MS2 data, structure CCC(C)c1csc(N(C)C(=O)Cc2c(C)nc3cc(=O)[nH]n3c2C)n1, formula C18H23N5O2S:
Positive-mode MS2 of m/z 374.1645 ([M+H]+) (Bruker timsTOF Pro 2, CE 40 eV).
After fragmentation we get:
141.0489 2 C6H9N2S+
142.0569 5 C6H10N2S+
148.0875 2 C8H10N3+
171.0955 49 C8H15N2S+
176.0825 37 C9H10N3O+
204.0772 100 C10H10N3O2+
